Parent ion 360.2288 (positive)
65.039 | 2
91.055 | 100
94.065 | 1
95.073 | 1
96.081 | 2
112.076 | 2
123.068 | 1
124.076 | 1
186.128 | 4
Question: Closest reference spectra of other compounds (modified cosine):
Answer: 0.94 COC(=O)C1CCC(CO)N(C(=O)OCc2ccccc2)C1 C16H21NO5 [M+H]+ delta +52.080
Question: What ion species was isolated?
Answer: [M+H]+
Question: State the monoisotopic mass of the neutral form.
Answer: 359.2209
Question: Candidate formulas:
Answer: C17H30FN3O4 (-1.4 ppm), C20H29N3O3 (+1.8 ppm), C10H27F2N9O3 (+2.9 ppm), C20H32ClF2N (+6.7 ppm); 28 CHNOPSFCl formulas within 10 ppm
Question: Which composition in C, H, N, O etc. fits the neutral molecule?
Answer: C20H29N3O3
Question: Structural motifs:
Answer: amide, lactam, alcohol, tertiary amine, benzene ring, piperidine, piperazine
Question: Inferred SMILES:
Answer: CC1(C)C(=O)NCCN1C(=O)CC1(O)CCCN(Cc2ccccc2)C1
Question: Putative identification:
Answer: 4-[2-(1-benzyl-3-hydroxypiperidin-3-yl)acetyl]-3,3-dimethylpiperazin-2-one
Question: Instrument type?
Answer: Bruker timsTOF Pro 2
Question: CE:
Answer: 60 eV
Question: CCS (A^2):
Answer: 190.3
